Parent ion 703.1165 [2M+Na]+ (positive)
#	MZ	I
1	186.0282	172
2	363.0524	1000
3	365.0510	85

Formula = C16H12N4O3S
Precursor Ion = C32H24N8NaO6S2+
Fragments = 363.0524 C16H12N4NaO3S+; 186.0282 C7H5N3NaO2+
Smiles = n1c(-c2cccs2)oc(C)c1Cn1c(-c2ccccn2)noc1=O
Name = 4-{[5-methyl-2-(thiophen-2-yl)-1,3-oxazol-4-yl]methyl}-3-(pyridin-2-yl)-4,5-dihydro-1,2,4-oxadiazol-5-one
Instrument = Bruker timsTOF Pro 2
Collision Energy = 40 eV
Ccs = 249.7
